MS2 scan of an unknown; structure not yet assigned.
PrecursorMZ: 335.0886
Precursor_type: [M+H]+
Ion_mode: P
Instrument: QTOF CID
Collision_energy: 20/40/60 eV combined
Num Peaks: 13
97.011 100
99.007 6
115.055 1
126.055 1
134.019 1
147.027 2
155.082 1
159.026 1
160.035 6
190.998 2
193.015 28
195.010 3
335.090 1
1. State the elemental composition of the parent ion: C16H19N2O2S2+
2. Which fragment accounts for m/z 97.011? C5H5S+
3. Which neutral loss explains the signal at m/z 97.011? C11H14N2O2S
4. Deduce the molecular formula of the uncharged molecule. C16H18N2O2S2
5. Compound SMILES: O=C(NCc1ccsc1)C1(C(=O)NCc2ccsc2)CCC1
